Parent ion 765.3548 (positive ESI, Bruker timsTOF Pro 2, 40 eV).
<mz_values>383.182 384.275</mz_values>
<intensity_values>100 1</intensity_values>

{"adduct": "[2M+H]+", "formula": "C17H21F3N6O"}
